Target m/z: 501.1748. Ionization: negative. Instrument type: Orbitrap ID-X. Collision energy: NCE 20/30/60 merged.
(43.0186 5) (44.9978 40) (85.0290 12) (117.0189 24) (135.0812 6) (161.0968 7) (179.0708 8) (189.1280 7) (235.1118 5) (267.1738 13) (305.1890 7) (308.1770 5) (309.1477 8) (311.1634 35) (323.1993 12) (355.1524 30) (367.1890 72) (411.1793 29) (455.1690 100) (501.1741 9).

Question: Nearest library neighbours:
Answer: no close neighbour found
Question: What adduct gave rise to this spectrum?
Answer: [M+HCOO]-
Question: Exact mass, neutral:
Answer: 456.1784
Question: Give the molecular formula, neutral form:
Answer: C25H28O8
Question: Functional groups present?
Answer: lactone, alcohol
Question: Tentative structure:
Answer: C1(=O)C=CC2(CCC3(C)C4(OC56C(=O)OC(C)(C(=C)C53C(=O)OC6C)C4O)C2=C)C(C)(C)O1
Question: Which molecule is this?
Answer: Dehydroaustinol
Question: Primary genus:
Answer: Penicillium
